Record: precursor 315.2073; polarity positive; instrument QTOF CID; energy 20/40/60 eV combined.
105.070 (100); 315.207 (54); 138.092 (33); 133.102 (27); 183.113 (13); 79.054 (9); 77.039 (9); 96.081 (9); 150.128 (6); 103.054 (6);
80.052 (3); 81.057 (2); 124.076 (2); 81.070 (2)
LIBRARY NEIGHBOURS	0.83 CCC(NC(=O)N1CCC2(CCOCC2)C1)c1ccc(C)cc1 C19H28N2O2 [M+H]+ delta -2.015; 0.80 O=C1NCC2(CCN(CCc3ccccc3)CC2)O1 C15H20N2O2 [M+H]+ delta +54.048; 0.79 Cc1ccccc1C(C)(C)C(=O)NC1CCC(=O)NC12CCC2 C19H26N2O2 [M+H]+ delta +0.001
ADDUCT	[M+H]+
CANDIDATE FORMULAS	C12H26N8S (-0.3 ppm), C11H28ClFN6O (+1.0 ppm), C19H26N2O2 (+1.9 ppm), C9H27FN8OS (-3.9 ppm), C13H28F2N2O4 (-5.4 ppm); 18 CHNOPSFCl formulas within 10 ppm
FORMULA	C19H26N2O2
SMILES	CCC(C(=O)NC(C)Cc1ccccc1C)c1c(C)noc1C
NAME	2-(3,5-dimethyl-1,2-oxazol-4-yl)-N-[1-(2-methylphenyl)propan-2-yl]butanamide
